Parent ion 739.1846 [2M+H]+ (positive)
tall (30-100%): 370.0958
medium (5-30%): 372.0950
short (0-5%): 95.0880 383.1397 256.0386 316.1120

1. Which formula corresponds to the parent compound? C19H16ClN3O3
2. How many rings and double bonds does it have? 13
3. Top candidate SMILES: O=C(O)C1CCN(C(=O)c2ccc3ncn(-c4ccc(Cl)cc4)c3c2)C1
4. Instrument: Bruker timsTOF Pro 2
5. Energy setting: 20/40/60 eV combined
6. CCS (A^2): 261.7
